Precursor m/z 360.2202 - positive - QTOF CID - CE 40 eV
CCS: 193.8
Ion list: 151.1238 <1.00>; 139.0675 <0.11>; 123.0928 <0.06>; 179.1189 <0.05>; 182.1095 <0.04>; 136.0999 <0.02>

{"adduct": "[M+H]+", "formula": "C19H26FN5O", "name": "2-(3,5-diethyl-1-methyl-1H-pyrazol-4-yl)-1-[4-(5-fluoropyridin-2-yl)piperazin-1-yl]ethan-1-one", "smiles": "CCc1nn(C)c(CC)c1CC(=O)N1CCN(c2ccc(F)cn2)CC1"}
